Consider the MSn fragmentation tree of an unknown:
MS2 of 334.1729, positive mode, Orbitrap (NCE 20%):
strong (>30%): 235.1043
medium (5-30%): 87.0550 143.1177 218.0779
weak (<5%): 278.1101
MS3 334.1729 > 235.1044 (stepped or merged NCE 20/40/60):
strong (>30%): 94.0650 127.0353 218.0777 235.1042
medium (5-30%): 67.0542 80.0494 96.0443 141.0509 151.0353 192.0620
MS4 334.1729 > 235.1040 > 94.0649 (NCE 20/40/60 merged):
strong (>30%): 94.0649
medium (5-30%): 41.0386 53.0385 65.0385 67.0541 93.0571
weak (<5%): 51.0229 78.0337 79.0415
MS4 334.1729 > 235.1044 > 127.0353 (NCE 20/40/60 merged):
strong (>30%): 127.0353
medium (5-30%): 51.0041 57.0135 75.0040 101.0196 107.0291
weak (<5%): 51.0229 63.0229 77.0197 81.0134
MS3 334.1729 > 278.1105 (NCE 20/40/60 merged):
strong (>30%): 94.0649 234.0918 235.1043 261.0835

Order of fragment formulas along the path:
C18H22F2N3O+ -(C5H9NO)-> C13H13F2N2+ -(C7H5F2N)-> C6H8N+
C18H22F2N3O+ -(C5H9NO)-> C13H13F2N2+ -(C6H8N2)-> C7H5F2+
C18H22F2N3O+ -(C4H8)-> C14H14F2N3O+
Precursor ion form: [M+H]+. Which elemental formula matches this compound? C18H21F2N3O. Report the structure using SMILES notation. N1(C(=O)NC(C)(C)C)CCn2cccc2C1c1ccc(F)c(F)c1.
